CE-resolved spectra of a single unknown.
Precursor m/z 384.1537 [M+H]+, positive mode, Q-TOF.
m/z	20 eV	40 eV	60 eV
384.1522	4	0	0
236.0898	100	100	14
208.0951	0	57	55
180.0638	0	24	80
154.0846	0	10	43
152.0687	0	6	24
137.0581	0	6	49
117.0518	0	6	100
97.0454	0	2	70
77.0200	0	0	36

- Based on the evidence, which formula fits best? C18H20F3N3O3
- SMILES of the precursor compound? COc1ccc(-c2noc(CCC(=O)N3CCCC(C(F)(F)F)C3)n2)cc1
